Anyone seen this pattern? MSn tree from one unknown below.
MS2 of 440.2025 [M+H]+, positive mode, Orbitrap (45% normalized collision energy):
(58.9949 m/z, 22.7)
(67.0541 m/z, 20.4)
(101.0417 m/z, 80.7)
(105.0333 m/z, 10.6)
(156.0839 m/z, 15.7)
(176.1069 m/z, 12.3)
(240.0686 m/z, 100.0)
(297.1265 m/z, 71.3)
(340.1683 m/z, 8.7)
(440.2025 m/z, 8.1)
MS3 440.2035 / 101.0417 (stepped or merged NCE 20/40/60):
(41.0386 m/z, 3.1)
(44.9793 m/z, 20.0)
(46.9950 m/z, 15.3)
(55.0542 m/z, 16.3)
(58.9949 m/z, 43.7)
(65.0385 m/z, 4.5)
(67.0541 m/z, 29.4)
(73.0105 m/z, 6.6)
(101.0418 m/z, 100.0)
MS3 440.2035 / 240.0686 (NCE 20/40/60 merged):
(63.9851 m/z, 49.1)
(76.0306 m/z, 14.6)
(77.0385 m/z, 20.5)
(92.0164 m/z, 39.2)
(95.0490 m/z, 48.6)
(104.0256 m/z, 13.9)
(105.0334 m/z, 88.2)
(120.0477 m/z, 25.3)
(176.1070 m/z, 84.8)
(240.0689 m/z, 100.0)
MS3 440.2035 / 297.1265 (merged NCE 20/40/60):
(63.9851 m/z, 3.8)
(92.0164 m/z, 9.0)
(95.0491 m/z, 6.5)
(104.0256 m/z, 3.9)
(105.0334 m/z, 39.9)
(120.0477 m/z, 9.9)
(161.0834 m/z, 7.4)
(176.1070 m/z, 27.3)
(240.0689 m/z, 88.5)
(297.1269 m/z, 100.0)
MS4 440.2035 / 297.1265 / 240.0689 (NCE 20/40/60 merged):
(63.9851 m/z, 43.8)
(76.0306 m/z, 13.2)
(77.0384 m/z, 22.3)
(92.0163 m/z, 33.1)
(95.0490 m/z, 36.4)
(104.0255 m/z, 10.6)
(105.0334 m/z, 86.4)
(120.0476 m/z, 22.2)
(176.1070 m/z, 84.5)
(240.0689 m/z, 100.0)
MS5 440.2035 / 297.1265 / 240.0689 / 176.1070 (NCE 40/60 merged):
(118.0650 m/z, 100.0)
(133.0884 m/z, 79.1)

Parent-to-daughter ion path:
C21H34N3O3S2+, minus C16H25N3O3S gives C5H9S+
C21H34N3O3S2+, minus C10H20N2S gives C11H14NO3S+
C21H34N3O3S2+, minus C7H13NS gives C14H21N2O3S+, minus C3H7N gives C11H14NO3S+, minus O2S gives C11H14NO+
Give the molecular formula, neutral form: C21H33N3O3S2. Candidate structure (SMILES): CCN(CC)S(=O)(=O)c1ccc(C(=O)N2CCCN(C3CCSCC3)CC2)cc1.
